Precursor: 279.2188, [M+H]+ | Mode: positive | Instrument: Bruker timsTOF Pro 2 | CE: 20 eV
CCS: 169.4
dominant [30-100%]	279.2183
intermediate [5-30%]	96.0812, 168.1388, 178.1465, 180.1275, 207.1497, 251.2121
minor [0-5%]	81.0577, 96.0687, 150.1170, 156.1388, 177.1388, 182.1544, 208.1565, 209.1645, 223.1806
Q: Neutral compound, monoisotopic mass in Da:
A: 278.2107
Q: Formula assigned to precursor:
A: C15H27N4O+
Q: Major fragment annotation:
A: 168.1388 C10H18NO+; 156.1388 C9H18NO+; 96.0812 C6H10N+
Q: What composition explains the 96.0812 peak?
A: C6H10N+
Q: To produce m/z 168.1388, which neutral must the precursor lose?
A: C5H9N3
Q: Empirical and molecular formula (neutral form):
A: C15H26N4O
Q: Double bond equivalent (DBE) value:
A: 5
Q: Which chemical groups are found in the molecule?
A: tertiary amine
Q: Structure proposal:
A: CC(C)n1cc(CN2CCOCC(C3CCC3)C2)nn1
